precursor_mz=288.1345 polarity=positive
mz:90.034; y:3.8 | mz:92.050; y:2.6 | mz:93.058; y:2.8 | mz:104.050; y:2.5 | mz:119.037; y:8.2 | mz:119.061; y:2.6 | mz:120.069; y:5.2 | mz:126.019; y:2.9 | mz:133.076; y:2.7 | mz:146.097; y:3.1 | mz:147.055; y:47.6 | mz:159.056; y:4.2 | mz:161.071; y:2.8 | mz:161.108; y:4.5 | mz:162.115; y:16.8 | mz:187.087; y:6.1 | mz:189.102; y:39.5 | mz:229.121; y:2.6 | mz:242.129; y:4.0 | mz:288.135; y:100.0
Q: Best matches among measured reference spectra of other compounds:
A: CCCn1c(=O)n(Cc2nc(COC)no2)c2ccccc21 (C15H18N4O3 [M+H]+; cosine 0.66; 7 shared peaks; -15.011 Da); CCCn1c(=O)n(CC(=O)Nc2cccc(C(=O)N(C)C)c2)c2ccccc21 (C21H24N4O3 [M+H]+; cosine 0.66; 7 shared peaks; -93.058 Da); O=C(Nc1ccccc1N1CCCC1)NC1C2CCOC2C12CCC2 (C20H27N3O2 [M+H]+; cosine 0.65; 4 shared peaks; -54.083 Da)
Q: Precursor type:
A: [M+H]+
Q: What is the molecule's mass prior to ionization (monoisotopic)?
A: 287.1270
Q: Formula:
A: C15H17N3O3
Q: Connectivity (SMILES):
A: O=C(Nc1cccc(N2CCCC2)c1)c1cc(CO)on1
Q: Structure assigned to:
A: 5-(hydroxymethyl)-N-[3-(pyrrolidin-1-yl)phenyl]-1,2-oxazole-3-carboxamide
Q: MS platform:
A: Bruker timsTOF Pro 2
Q: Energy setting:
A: stepped 20/40/60 eV
Q: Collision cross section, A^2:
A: 175.9
